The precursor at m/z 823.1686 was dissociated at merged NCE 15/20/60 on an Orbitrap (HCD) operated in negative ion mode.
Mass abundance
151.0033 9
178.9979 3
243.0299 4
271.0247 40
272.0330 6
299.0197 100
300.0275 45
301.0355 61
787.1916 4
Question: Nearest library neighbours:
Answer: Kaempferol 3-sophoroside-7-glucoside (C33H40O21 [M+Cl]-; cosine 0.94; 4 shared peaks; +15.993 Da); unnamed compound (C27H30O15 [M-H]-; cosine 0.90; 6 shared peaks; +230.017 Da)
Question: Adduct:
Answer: [M+Cl]-
Question: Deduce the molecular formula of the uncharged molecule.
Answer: C33H40O22
Question: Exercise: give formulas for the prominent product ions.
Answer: 787.1916 C33H39O22-, 301.0355 C15H9O7-, 300.0275 C15H8O7-, 299.0197 C15H7O7-, 272.0330 C14H8O6-, 271.0247 C14H7O6-, 151.0033 C7H3O4-
Question: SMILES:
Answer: O=c1c(OC2OC(CO)C(O)C(O)C2O)c(-c2ccc(O)c(O)c2)oc2cc(OC3OC(COC4OC(CO)C(O)C(O)C4O)C(O)C(O)C3O)cc(O)c12
Question: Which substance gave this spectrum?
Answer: Quercetin 3-O-beta-D-glucose-7-O-beta-D-gentiobioside
Question: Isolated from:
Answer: Gleditsia triacanthos
